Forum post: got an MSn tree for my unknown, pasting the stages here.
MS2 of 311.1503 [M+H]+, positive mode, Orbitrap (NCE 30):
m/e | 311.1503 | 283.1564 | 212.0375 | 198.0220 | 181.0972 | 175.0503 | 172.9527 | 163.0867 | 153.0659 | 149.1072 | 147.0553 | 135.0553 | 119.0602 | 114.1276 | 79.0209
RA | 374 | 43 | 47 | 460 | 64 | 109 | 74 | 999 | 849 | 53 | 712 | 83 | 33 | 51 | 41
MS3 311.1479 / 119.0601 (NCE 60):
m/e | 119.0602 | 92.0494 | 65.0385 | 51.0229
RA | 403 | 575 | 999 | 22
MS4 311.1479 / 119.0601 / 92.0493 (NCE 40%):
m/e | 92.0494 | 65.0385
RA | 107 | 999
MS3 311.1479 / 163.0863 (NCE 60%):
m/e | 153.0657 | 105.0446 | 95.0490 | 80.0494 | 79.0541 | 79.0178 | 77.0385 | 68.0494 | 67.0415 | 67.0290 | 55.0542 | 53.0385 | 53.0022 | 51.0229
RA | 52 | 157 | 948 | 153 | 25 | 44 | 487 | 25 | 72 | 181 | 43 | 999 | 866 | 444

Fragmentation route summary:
C17H19N4O2+, minus C10H12N2O2 gives C7H7N2+, minus CHN gives C6H6N+
C17H19N4O2+, minus C8H8N2O gives C9H11N2O+
So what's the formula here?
C17H18N4O2
Identify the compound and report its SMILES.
CCn1nc(C2CC2)cc1C(=O)N1CC(=O)Nc2ccccc21
